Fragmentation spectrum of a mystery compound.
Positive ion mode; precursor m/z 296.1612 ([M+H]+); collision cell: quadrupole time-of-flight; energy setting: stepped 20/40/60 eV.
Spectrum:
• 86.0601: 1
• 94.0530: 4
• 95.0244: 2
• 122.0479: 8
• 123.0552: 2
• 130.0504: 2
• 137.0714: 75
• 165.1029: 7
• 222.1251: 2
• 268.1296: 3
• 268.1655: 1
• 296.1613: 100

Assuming [M+H]+, subtracting the adduct gives 296.1612 - 1.0073 = 295.1539 Da for the neutral.
20 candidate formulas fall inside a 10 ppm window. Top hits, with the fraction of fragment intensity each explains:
C14H21N3O4 +2.4 ppm, 97%
C8H22N7O3P +5.9 ppm, 18%
C12H18FN7O -6.0 ppm, 94%
Fragment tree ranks C14H21N3O4 first (+2.4 ppm, RDBE 6).
Reading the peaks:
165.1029 C9H13N2O+, loss of C5H9NO3
137.0714 C7H9N2O+, loss of C7H13NO3
122.0479 C6H6N2O+, loss of C8H16NO3
94.0530 C5H6N2+, loss of C9H16NO4
It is 4-[1-ethyl-3-(propan-2-yl)-1H-pyrazole-5-carbonyl]morpholine-2-carboxylic acid, C14H21N3O4; SMILES string CCn1nc(C(C)C)cc1C(=O)N1CCOC(C(=O)O)C1.
